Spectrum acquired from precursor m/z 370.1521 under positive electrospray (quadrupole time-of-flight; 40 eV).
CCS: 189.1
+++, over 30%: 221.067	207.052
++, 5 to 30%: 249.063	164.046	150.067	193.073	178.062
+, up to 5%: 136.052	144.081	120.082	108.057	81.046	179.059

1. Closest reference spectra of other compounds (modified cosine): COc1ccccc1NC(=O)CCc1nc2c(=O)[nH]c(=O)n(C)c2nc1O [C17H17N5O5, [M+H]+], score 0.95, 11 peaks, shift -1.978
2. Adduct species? [M+H]+
3. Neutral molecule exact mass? 369.1437
4. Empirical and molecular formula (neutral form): C18H19N5O4
5. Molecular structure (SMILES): Cc1cccc(C)c1NC(=O)CCc1nc2c(=O)[nH]c(=O)n(C)c2nc1O
